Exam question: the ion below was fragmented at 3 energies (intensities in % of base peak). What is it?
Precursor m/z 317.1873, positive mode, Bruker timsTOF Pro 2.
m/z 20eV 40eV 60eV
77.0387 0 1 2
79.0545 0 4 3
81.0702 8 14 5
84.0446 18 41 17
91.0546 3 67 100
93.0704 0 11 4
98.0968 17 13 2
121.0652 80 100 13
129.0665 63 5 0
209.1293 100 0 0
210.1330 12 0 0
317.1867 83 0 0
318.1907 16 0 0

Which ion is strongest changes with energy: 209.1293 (C11H17N2O2+) at the low end, 91.0546 (C7H7+) at the high end.
ADDUCT: [M+H]+
FORMULA: C18H24N2O3
SMILES: COc1ccccc1C1(CNC(=O)C2CCC(=O)N2)CCCC1
